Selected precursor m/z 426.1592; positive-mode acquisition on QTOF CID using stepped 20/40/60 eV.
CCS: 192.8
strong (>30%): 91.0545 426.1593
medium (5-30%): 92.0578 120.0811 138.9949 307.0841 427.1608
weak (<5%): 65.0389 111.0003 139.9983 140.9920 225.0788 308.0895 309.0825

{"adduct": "[M+H]+", "precursor_ion": "C23H25ClN3O3+", "fragments": "307.0841 C15H16ClN2O3+; 138.9949 C7H4ClO+; 120.0811 C8H10N+; 91.0545 C7H7+", "diagnostic_ions": "91.0545 = benzyl/tropylium", "formula": "C23H24ClN3O3", "rdbe": "13", "groups": "amide, lactam, benzene ring, piperazine, aryl chloride", "smiles": "c1ccc(CN2CC(C(=O)N3CCN(C(=O)c4ccccc4Cl)CC3)CC2=O)cc1"}
